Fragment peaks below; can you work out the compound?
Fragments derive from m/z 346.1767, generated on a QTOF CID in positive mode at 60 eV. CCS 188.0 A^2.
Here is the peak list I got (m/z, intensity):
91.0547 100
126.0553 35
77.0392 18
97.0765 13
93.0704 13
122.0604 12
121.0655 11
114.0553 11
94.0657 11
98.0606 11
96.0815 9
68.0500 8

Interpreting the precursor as [M+H]+ gives M = 346.1767 - 1.0073, i.e. 345.1694 Da.
Tolerance 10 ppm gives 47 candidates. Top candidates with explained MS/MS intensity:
C11H23N9O2S -0.3 ppm, 100%
C18H23N3O4 +1.6 ppm, 100%
C15H24FN3O5 -1.7 ppm, 100%
C13H24ClN7O2 +4.1 ppm, 100%
C12H24N7O3P +4.6 ppm, 100%
Coverage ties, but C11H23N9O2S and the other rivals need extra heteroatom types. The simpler C18H23N3O4 is right (+1.6 ppm; RDBE 9).
Product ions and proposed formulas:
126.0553 C6H8NO2+, loss of C12H16N2O2
122.0604 C7H8NO+, loss of C11H16N2O3
121.0655 C8H9O+, loss of C10H15N3O3
97.0765 C5H9N2+, loss of C13H15NO4
93.0704 C7H9+, loss of C11H15N3O4
91.0547 C7H7+, loss of C11H17N3O4
77.0392 C6H5+, loss of C12H19N3O4; phenyl
Bond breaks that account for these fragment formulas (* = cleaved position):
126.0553 *CC(CC(*)=O)C(=O)NC
121.0655 *COc1ccc(C)cc1
93.0704 *c1ccc(C)cc1
91.0547 *c1ccc(C)cc1
Compound: CNC(=O)C1CC(=O)N(C2CN(C(=O)COc3ccc(C)cc3)C2)C1; Formula: C18H23N3O4
Stereochemical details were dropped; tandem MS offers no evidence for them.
